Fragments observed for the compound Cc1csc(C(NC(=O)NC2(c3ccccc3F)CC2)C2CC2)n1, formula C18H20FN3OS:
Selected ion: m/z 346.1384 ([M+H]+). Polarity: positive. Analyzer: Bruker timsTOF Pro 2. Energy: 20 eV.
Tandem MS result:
- ABUNDANT [over 30%]: 152.0536
- LESS ABUNDANT [5 to 30%]: 169.0802; 195.0591 [C9H11N2OS+]
- LOW ABUNDANCE [up to 5%]: 346.1389 [C18H21FN3OS+]
CCS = 177.0
